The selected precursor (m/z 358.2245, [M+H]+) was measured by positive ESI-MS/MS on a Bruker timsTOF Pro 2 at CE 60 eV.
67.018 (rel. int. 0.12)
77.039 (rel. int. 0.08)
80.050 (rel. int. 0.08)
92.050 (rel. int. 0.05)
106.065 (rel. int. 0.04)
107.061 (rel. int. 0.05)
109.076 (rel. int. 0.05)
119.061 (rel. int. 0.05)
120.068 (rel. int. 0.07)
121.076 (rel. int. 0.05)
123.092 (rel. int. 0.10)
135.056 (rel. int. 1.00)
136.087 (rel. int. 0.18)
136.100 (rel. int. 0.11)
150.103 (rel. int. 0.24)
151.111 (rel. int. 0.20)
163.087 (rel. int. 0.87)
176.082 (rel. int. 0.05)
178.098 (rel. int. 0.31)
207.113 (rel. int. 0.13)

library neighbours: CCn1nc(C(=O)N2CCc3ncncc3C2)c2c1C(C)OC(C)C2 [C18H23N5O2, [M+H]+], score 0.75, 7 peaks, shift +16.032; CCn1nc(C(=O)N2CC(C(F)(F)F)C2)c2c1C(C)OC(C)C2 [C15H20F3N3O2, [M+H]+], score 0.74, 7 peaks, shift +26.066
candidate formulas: C13H33Cl2N7 (-0.6 ppm), C19H27N5O2 (+2.1 ppm), C15H33ClFN3O3 (-6.2 ppm); 29 CHNOPSFCl formulas within 10 ppm
formula: C19H27N5O2
precursor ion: C19H28N5O2+
smiles: CCn1nc(C(=O)NCc2ccnc(N(C)C)c2)c2c1C(C)OC(C)C2
